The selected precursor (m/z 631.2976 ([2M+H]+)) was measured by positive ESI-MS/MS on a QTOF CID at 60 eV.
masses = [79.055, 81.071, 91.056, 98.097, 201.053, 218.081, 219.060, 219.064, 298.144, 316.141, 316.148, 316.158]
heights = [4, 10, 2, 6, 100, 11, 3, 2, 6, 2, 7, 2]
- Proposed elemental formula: C16H20F3NO2
- Deduced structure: C(Cc1ccc(C(=O)NC2CCCC2CO)cc1)C(F)(F)F
